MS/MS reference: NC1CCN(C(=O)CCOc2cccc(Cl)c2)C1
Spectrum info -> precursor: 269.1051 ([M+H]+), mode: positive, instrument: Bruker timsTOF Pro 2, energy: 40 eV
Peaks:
# ProductMz,height
70.0642,127
77.0403,146
85.0400,159
87.0921,207
95.0609,178
110.9995,691
111.0057,177
113.0154,324
113.0704,296
137.0163,86
141.0104,1000
141.1029,668
CCS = 164.7
